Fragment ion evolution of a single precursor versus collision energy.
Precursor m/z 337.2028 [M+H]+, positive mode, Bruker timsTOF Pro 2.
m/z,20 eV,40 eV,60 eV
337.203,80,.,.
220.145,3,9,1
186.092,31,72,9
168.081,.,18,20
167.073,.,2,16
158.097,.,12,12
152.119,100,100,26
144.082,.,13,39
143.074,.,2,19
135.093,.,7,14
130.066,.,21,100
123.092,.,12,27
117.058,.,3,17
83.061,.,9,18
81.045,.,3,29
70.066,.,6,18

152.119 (C8H14N3+) dominates at low energy and 130.066 (C9H8N+) at high energy.
formula: C20H24N4O
smiles: O=C(CCCc1c[nH]c2ccccc12)N1CCCC(c2ccn[nH]2)C1
